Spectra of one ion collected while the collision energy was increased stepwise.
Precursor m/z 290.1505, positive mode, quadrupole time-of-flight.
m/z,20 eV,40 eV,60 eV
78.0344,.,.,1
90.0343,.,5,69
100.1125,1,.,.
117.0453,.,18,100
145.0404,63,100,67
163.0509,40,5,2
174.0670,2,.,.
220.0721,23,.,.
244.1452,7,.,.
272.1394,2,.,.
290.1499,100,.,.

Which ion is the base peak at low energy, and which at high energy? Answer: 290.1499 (C15H20N3O3+) and 117.0453 (C7H5N2+), respectively.
ADDUCT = [M+H]+
FORMULA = C15H19N3O3
SMILES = C(C(=O)O)N(CC(C)(C)C)C(=O)c1cn2ccccc2n1
NAME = 2-[N-(2,2-dimethylpropyl)-1-{imidazo[1,2-a]pyridin-2-yl}formamido]acetic acid
